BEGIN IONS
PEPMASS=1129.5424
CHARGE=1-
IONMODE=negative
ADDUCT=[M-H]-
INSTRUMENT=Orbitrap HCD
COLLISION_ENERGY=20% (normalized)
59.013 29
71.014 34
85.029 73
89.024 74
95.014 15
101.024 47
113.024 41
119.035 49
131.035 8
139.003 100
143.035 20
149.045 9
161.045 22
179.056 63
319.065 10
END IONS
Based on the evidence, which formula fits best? C55H86O24. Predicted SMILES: CC12CCC3C(C)(CO)C(OC4OC(C(=O)O)C(OC5OC(CO)C(O)C(O)C5O)C(O)C4OC4OC(CO)C(O)C(O)C4O)CCC3(C)C1CC=C1C3CC(C)(C)C(OC(=O)C(C)=CC)C(O)C3(COC(C)=O)C(O)CC12C.
